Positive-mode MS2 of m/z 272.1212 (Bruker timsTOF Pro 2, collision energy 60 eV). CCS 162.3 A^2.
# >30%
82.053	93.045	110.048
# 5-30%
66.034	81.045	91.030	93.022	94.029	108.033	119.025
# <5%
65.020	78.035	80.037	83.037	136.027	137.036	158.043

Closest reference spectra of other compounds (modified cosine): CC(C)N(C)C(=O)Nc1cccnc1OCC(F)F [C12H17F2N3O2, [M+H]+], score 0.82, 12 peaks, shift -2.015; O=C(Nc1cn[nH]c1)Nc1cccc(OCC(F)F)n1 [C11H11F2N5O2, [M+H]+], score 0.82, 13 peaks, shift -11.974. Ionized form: [M+H]+. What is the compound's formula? C12H15F2N3O2. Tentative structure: O=C(NCC1CC1)Nc1cccc(OCC(F)F)n1.
